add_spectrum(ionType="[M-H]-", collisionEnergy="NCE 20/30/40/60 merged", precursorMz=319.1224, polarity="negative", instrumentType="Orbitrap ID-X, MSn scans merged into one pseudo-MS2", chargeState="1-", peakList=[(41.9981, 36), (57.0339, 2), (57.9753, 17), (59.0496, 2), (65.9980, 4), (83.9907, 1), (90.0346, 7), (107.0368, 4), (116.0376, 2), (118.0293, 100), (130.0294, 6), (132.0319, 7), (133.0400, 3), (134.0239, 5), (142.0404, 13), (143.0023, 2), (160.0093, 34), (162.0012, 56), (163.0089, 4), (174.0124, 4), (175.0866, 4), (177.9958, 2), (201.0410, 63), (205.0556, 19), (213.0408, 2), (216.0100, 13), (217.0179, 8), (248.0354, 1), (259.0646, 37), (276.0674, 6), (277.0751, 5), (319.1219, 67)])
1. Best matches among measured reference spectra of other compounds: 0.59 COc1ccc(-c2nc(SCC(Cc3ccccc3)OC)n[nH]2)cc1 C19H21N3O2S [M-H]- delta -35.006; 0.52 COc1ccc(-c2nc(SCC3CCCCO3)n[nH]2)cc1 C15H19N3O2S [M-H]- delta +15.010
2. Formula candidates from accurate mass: C12H18F2N4O4 (+0.2 ppm), C9H23Cl2FN6O (+0.7 ppm), C13H22FN2O4P (-1.4 ppm), C15H20N4O2S (-3.2 ppm), C14H25Cl2F3 (+3.5 ppm); 25 CHNOPSFCl formulas within 5 ppm
3. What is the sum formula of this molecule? C15H20N4O2S
4. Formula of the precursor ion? C15H19N4O2S-
5. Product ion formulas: 277.0751 C12H13N4O2S-, 276.0674 C12H12N4O2S-, 259.0646 C12H11N4OS-, 217.0179 C9H5N4OS-, 201.0410 C9H5N4O2-, 90.0346 C6H4N-, 41.9981 CNO-
6. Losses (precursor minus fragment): C3H6 (propene) to 277.0751
7. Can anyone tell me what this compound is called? 5-(2-isopropoxyanilino)-6-(propylsulfanyl)-1,2,4-triazin-3(2H)-one
8. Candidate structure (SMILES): CCCSc1n[nH]c(=O)nc1Nc1ccccc1OC(C)C
